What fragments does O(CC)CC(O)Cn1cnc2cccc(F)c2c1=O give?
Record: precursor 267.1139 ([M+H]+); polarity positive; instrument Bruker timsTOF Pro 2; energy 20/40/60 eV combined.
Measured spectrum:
Tall: 165.047, 267.115
Medium: 90.034, 110.041, 138.036, 148.021, 221.073
Short: 120.025, 147.036
CCS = 155.0
